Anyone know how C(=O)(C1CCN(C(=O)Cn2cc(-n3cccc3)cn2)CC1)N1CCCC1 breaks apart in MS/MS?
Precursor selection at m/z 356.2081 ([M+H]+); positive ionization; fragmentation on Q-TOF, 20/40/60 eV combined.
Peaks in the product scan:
72.0812 13, 92.0501 14, 96.0815 7, 112.0766 7, 119.0612 21, 146.0722 54, 183.1500 6, 195.1498 7, 257.1399 8, 356.2087 100
